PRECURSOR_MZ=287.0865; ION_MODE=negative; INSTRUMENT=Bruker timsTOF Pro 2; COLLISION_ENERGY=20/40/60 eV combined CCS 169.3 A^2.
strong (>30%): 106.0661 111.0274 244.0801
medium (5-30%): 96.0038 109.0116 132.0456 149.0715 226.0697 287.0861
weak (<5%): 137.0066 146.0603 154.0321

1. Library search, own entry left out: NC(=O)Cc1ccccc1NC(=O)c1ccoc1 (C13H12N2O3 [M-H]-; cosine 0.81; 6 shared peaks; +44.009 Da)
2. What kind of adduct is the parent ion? [M-H]-
3. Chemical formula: C15H16N2O2S
4. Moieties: amide, benzene ring, thiophene
5. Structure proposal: NC(=O)Cc1ccccc1NC(=O)CCc1ccsc1
6. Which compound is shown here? N-[2-(carbamoylmethyl)phenyl]-3-(thiophen-3-yl)propanamide
